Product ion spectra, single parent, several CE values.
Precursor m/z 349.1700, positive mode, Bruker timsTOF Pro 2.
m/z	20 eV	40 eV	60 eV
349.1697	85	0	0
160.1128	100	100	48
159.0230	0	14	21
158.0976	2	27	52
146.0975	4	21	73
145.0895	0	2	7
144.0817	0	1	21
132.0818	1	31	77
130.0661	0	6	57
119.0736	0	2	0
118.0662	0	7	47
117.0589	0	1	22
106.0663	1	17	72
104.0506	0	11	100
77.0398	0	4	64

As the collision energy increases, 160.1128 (C11H14N+) gives way to 104.0506 (C7H6N+) as the dominant ion.
1. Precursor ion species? [M+H]+
2. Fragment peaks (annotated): 160.1128 C11H14N+, 158.0976 C11H12N+, 146.0975 C10H12N+, 144.0817 C10H10N+, 132.0818 C9H10N+, 130.0661 C9H8N+, 118.0662 C8H8N+, 117.0589 C8H7N+
3. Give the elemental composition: C17H24N4O2S
4. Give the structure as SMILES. CCn1cc(S(=O)(=O)N(C)C2CCCN(c3ccccc3)C2)cn1
